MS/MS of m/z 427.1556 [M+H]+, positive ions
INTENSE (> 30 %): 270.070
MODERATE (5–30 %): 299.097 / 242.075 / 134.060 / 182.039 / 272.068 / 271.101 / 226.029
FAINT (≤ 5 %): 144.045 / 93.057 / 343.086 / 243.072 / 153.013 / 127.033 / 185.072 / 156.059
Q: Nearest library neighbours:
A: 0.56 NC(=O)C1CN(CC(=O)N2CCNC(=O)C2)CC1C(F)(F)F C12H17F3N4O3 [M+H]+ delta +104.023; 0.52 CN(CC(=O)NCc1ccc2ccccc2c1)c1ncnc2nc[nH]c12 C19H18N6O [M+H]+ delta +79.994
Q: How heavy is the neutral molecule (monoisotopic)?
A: 426.1474
Q: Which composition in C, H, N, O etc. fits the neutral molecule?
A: C20H22N6O3S
Q: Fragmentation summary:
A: 182.039 C7H8N3OS+, 93.057 C6H7N+
Q: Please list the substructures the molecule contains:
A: amide, carbamate, benzene ring, thiazole
Q: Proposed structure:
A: c1c(C(=O)Nc2nc3c(s2)CN(C(=O)OC(C)(C)C)CC3)nnn1-c1ccccc1
Q: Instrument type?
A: Bruker timsTOF Pro 2
Q: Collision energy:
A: 40 eV
Q: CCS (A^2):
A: 216.2
